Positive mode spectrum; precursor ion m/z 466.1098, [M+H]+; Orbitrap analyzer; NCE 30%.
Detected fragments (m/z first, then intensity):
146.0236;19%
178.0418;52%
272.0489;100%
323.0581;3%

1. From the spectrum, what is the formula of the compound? C23H20ClN5O2S
2. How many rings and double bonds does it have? 16
3. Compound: N-(3-{[2-(5-CHLORO-1H-INDOL-3-YL)ETHYL]CARBAMOYL}PHENYL)-5-CYCLOPROPYL-1,3,4-THIADIAZOLE-2-CARBOXAMIDE
4. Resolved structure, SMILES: O=C(NCCc1c[nH]c2ccc(Cl)cc12)c1cccc(NC(=O)c2nnc(C3CC3)s2)c1
